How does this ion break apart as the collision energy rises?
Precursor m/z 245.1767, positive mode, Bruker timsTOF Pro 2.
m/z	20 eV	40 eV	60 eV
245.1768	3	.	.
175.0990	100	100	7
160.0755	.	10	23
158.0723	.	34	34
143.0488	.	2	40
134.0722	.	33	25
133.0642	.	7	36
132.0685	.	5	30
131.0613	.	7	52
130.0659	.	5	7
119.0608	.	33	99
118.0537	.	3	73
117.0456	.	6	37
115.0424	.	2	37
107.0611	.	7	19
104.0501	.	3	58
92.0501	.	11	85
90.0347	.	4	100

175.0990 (C9H11N4+) dominates at low energy and 90.0347 (C6H4N+) at high energy.
ADDUCT: [M+H]+
FORMULA: C14H20N4
SMILES: CCC(CC)Nc1cccc(-c2ncn(C)n2)c1
NAME: 3-(1-methyl-1H-1,2,4-triazol-3-yl)-N-(pentan-3-yl)aniline
